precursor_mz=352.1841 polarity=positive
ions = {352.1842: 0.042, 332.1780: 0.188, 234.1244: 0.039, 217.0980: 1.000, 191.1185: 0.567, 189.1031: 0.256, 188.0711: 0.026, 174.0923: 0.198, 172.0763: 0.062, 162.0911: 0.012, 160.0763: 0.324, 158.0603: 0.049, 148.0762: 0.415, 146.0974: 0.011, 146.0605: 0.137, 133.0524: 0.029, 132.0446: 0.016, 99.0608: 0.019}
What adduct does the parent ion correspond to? [M+H]+. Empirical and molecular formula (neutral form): C18H23F2N3O2. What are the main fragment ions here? 332.1780 C18H23FN3O2+; 234.1244 C12H16N3O2+; 217.0980 C12H13N2O2+; 158.0603 C10H8NO+; 148.0762 C9H10NO+; 146.0605 C9H8NO+. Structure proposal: C1C2CC(CN(C(=O)NC3CCC(F)(F)CC3)C2)c2cccc(=O)n21. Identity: (1R,9R)-N-(4,4-difluorocyclohexyl)-6-oxo-7,11-diazatricyclo[7.3.1.0,2,7]trideca-2,4-diene-11-carboxamide. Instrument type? Bruker timsTOF Pro 2. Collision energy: 40 eV. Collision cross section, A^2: 179.9.
